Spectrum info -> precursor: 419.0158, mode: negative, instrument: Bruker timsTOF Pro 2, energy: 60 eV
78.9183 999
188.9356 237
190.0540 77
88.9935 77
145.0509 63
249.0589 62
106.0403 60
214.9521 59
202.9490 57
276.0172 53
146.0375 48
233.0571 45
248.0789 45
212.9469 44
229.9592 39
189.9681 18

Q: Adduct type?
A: [M-H]-
Q: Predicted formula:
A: C17H14BrFN4O3
Q: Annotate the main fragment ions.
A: 188.9356 C6H3BrFO-; 145.0509 C7H5N4-; 78.9183 Br-
Q: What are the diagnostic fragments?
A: 78.9183 = bromide
Q: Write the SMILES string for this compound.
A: Cc1oc(-c2cnn(C)c2)nc1C(=O)NC1COc2cc(F)c(Br)cc21
